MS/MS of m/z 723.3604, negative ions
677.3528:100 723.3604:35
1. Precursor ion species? [M+HCOO]-
2. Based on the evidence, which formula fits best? C36H54O12
3. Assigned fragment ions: 677.3528 C36H53O12-
4. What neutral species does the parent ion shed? CH2O2 (formic acid from the adduct) to 677.3528
5. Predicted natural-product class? Terpenoids / Triterpenoids / Cucurbitane triterpenoids
6. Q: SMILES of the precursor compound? CC(C)(O)C=CC(=O)C(C)(O)C1C(O)CC2(C)C3CC=C4C(CC(OC5OC(CO)C(O)C(O)C5O)C(=O)C4(C)C)C3(C)C(=O)CC12C
7. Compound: arvenin III
8. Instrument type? Orbitrap ID-X
9. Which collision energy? NCE 20
